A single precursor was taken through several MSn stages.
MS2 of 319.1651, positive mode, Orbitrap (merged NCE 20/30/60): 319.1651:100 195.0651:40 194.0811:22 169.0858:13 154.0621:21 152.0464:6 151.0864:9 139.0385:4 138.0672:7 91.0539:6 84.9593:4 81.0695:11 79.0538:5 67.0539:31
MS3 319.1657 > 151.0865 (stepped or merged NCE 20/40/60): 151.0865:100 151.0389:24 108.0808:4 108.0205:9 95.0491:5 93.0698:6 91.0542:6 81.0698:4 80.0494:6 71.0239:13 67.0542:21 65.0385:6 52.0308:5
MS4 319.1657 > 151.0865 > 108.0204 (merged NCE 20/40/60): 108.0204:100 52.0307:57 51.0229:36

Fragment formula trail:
C17H23N2O4+ -(C9H12O3)-> C8H11N2O+
Q: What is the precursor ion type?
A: [M+H]+
Q: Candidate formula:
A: C17H22N2O4
Q: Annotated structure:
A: COc1cc(C(=O)NN=C2CC3CCC2C3)cc(OC)c1OC
